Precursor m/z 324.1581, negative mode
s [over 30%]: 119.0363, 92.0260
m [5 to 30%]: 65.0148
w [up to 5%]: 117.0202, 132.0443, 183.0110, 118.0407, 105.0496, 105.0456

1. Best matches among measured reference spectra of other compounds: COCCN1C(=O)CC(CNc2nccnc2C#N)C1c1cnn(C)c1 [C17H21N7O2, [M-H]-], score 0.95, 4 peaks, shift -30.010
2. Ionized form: [M-H]-
3. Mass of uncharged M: 325.1651
4. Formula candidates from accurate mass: C16H19N7O (+0.8 ppm), C8H20F5N7O (+1.3 ppm), C13H20FN7O2 (-2.7 ppm), C13H23N7OS (-9.5 ppm); 31 CHNOPSFCl formulas within 10 ppm
5. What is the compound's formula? C16H19N7O
6. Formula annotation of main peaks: 119.0363 C5H3N4-, 117.0202 C5HN4-, 92.0260 C4H2N3-
7. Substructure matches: lactam; nitrile; pyrazole
8. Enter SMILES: Cc1c(C2C(CNc3cnc(C#N)cn3)CC(=O)N2C)cnn1C
9. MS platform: Bruker timsTOF Pro 2
10. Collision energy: 60 eV
11. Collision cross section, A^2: 180.5
